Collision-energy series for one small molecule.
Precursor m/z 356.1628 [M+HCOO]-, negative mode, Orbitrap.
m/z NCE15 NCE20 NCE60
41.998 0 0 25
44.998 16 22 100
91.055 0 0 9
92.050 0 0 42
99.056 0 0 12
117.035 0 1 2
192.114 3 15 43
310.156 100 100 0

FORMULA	C18H21N3O2
SMILES	Cc1ccc(C(=O)NCCCNC(=O)Cc2ccccc2)cn1
